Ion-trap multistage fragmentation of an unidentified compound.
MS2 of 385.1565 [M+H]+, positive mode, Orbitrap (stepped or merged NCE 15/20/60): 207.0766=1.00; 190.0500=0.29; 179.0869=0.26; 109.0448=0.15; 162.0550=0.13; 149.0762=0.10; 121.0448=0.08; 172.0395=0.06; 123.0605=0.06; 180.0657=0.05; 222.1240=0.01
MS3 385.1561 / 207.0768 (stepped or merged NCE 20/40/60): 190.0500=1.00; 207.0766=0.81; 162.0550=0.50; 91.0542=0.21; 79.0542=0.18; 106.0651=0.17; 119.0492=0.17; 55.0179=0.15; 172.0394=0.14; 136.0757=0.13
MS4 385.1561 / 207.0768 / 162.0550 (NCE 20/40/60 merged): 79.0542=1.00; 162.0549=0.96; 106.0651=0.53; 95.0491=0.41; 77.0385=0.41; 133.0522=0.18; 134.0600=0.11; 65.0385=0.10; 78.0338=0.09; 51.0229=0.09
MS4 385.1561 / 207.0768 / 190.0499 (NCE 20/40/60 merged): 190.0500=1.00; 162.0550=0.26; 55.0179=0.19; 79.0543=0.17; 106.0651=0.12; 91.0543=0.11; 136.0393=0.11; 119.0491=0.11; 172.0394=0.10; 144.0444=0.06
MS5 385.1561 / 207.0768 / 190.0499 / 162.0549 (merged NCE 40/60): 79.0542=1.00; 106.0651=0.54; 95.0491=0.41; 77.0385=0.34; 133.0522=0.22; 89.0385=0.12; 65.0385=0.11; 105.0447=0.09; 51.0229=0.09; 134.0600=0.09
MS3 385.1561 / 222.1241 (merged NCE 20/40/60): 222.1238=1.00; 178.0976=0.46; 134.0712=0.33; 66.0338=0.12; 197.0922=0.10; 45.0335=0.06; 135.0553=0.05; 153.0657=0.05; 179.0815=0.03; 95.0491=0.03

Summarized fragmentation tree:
C21H22FN2O4+, minus C11H11FO gives C10H11N2O3+, minus CH3NO gives C9H8NO2+
C21H22FN2O4+, minus C11H11FO gives C10H11N2O3+, minus H3N gives C10H8NO3+, minus CO gives C9H8NO2+
Elemental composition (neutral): C21H21FN2O4. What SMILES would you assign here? O1c2c(cccc2C(=O)NC2(c3ccc(F)cc3)CCOCC2)NC(=O)C1C.
